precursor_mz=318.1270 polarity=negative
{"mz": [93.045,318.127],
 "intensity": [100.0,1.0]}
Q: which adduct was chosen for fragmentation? [M-H]-
Determine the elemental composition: C16H21N3O2S
Formula, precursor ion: C16H20N3O2S-
Molecule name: 5-(2,3,5,6-TETRAMETHYLBENZENESULFONYL)-1H,4H,5H,6H,7H-IMIDAZO[4,5-C]PYRIDINE
Report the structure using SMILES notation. n1c[nH]c2c1CCN(S(=O)(=O)c1c(C)c(C)cc(C)c1C)C2
Instrument: Orbitrap ID-X
Energy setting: NCE 30%
